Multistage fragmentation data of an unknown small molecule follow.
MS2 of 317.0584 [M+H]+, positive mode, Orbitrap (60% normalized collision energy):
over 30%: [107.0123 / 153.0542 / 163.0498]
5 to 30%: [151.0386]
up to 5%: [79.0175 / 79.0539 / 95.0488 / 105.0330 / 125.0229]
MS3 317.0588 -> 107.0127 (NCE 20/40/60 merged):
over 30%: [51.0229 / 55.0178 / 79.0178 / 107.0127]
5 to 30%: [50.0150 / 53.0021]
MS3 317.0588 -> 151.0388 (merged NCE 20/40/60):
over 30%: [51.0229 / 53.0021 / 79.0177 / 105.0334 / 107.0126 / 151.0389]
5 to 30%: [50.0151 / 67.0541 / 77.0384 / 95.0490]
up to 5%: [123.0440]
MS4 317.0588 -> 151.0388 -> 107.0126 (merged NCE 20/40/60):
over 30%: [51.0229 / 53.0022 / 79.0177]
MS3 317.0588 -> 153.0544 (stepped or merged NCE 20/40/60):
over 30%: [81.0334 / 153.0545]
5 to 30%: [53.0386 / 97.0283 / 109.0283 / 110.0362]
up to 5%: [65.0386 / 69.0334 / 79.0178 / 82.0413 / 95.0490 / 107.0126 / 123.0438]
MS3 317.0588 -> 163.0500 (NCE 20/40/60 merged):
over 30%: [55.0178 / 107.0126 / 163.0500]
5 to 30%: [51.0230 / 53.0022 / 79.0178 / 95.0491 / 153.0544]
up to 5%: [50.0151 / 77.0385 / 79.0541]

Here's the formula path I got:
C15H13N2O4S+ -(C9H10N2O2S)-> C6H3O2+
Assigned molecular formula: C15H12N2O4S
Compound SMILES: O=S(=O)(c1ccc2c(c1)OCCO2)n1cnc2ccccc21
